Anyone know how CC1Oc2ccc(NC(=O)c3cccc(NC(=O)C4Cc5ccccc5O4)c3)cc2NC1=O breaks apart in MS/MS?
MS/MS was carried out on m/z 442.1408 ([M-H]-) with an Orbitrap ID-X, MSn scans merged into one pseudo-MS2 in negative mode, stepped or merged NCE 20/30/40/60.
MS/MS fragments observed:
{41.9983, 6}(CNO-) {67.0301, 10} {111.0250, 18} {132.0328, 8}(C7H4N2O-) {133.0156, 14} {134.0247, 23}(C7H4NO2-) {174.0420, 8} {176.0578, 13} {188.0576, 6} {206.0682, 22} {226.0746, 16}(C13H10N2O2-) {232.1201, 22} {242.0932, 13}(C13H12N3O2-) {262.1305, 100} {268.0726, 6}(C14H10N3O3-) {268.1089, 28}(C15H14N3O2-) {278.0932, 5}(C16H12N3O2-) {296.1034, 55}(C16H14N3O3-) {442.1409, 15}(C25H20N3O5-)
